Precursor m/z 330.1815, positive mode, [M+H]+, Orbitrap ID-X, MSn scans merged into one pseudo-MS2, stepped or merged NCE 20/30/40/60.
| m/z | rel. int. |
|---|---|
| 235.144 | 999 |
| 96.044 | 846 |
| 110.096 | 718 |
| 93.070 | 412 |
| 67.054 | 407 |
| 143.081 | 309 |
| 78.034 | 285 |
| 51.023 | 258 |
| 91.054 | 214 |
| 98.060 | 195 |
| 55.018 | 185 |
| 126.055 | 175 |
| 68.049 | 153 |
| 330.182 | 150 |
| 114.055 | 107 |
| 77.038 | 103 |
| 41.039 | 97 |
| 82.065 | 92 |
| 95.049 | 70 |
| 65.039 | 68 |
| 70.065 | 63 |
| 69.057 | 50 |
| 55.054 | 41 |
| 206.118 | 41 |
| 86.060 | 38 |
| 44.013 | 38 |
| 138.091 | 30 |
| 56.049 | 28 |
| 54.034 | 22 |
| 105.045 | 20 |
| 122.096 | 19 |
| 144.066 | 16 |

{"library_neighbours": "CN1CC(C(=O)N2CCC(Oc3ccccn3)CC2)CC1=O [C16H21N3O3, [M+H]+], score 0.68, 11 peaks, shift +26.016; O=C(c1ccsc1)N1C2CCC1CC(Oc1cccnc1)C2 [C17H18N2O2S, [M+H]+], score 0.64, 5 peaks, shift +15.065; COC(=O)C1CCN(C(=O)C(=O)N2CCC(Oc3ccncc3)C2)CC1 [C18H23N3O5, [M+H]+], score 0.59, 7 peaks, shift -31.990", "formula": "C18H23N3O3", "groups": "amide; lactam; pyridine; piperidine; pyrrolidine", "smiles": "O=C1CCC(C(=O)N2C3CCC2CC(Oc2ccccn2)C3)CN1"}
